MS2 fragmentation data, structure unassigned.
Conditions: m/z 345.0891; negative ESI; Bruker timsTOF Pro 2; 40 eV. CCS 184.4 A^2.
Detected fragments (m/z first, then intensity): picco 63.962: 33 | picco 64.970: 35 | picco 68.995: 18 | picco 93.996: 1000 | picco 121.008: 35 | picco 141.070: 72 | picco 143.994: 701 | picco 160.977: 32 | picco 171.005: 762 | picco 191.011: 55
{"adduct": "[M-H]-", "formula": "C15H17F3N2O2S", "smiles": "C(Cc1cccc2ccccc12)N(C)S(=O)(=O)NCC(F)(F)F"}
